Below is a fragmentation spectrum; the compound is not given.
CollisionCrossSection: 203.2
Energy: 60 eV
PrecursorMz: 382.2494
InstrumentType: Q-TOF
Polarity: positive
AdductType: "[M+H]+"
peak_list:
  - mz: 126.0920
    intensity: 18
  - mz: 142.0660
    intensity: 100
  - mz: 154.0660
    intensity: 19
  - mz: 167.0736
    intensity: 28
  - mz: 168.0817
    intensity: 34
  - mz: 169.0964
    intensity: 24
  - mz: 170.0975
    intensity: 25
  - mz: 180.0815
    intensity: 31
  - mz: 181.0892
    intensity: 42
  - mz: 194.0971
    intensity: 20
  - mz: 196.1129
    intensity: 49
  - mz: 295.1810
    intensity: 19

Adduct [M+H]+ -> M = 382.2494 - 1.0073 = 381.2421 Da
How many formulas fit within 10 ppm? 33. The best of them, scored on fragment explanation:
C14H33FN7O2P +1.0 ppm, 54%
C23H31N3O2 +1.3 ppm, 94%
C16H28FN9O +5.3 ppm, 63%
C19H27N9 +8.3 ppm, 90%
C28H31N -9.2 ppm, 85%
Only C23H31N3O2 explains m/z 126.0920, assigning it to C7H12NO+; C19H27N9 does not.
Record: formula C23H31N3O2; mass accuracy +1.3 ppm; RDBE 10; chosen by fragment support.
With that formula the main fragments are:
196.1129 C14H14N+, loss of C9H18N2O2
181.0892 C13H11N+, loss of C10H21N2O2
180.0815 C13H10N+, loss of C10H22N2O2
168.0817 C12H10N+, loss of C11H22N2O2
142.0660 C10H8N+, loss of C13H24N2O2
Result: 1-[4-(isoquinolin-5-yl)piperidin-1-yl]-5-(morpholin-4-yl)pentan-1-one | C23H31N3O2 | O=C(CCCCN1CCOCC1)N1CCC(c2cccc3cnccc23)CC1
